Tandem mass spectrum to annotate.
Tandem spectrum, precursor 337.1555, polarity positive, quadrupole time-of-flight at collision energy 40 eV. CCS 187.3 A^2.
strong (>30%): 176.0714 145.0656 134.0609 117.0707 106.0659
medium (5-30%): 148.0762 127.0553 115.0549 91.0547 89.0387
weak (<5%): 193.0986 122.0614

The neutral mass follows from [M+H]+ as 337.1555 - 1.0073 = 336.1482 Da.
53 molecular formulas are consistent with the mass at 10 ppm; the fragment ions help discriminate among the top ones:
C17H21FN2O4 -0.9 ppm, 100%
C20H20N2O3 +2.5 ppm, 100%
C15H21ClN6O +5.0 ppm, 100%
C14H21N6O2P +5.5 ppm, 100%
Result: C20H20N2O3 (+2.5 ppm, RDBE 12). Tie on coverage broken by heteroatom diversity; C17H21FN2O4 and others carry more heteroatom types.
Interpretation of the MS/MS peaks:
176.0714 C10H10NO2+, loss of C10H11NO
145.0656 C10H9O+, loss of C10H12N2O2
134.0609 C8H8NO+, loss of C12H13NO2
117.0707 C9H9+, loss of C11H12N2O3
106.0659 C7H8N+, loss of C13H13NO3
The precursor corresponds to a C20H20N2O3 species with structure c1cc(CNC(C)=O)ccc1C(=O)NCCc1cc2ccccc2o1.
Heads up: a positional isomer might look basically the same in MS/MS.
